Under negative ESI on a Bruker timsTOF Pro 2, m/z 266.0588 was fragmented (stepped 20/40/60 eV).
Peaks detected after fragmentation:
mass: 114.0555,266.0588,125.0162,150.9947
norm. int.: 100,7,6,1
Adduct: [M-H]-
Formula: C13H14ClNO3
Smiles: O=C(O)C1CCN(C(=O)Cc2ccccc2Cl)C1
